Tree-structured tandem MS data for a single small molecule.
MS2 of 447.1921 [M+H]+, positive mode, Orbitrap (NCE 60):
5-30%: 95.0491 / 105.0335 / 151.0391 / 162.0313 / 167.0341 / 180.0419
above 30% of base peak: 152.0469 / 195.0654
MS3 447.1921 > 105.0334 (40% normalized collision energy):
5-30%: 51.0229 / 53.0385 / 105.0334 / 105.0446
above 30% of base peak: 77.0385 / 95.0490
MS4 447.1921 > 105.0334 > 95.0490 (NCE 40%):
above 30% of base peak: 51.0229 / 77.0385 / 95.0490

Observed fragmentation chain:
C26H27N2O5+ -(C19H22N2O4)-> C7H5O+
1. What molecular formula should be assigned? C26H26N2O5
2. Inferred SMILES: O(C)c1c(OC)ccc(C(=O)Nc2ccc3c(c2)CN(C(=O)c2ccccc2)CC3)c1OC
